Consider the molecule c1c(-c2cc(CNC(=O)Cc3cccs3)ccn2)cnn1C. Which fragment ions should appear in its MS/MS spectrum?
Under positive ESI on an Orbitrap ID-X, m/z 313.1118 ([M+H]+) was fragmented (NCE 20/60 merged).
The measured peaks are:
313.1120; 999 "C16H17N4OS+"
173.0950; 290
215.0931; 119 "C11H11N4O+"
97.0106; 84 "C5H5S+"
174.0664; 76
160.0870; 54 "C9H10N3+"
145.0761; 50
132.0682; 46 "C8H8N2+"
187.0981; 42 "C10H11N4+"
131.0604; 42 "C8H7N2+"
172.0871; 39 "C10H10N3+"
99.0263; 36 "C5H7S+"
188.1059; 27
